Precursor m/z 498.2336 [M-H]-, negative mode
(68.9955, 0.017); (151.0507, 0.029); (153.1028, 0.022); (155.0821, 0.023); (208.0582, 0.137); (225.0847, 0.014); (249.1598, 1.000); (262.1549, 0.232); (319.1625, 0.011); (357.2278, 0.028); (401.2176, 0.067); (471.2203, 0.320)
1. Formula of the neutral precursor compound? C23H32F3N5O4
2. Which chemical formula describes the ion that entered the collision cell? C23H31F3N5O4-
3. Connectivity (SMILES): CC(C)(C)C(NC(=O)C(F)(F)F)C(=O)N1CC2C(C1C(=O)NC(C#N)CC1CCNC1=O)C2(C)C
4. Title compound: Nirmatrelvir
5. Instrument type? Orbitrap ID-X
6. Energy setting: NCE 30%
